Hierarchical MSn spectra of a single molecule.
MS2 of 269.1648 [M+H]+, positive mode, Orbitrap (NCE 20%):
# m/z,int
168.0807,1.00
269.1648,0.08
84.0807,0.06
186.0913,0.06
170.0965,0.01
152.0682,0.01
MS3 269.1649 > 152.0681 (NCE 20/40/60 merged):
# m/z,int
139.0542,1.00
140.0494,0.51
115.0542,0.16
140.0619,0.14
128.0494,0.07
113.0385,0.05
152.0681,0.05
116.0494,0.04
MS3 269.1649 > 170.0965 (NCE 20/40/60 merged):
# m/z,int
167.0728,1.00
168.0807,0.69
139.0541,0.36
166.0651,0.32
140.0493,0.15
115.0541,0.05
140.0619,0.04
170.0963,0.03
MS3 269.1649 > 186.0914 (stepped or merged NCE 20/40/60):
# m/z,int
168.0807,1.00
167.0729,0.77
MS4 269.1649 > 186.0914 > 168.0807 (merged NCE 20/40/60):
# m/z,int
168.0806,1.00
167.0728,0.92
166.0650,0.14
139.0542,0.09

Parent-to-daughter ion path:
C17H21N2O+ -(C5H9NO)-> C12H12N+
C17H21N2O+ -(C5H9N)-> C12H12NO+ -(H2O)-> C12H10N+
Q: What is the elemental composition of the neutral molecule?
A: C17H20N2O
Q: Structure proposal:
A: c1ccc(C(OC2CCNCC2)c2ccccn2)cc1
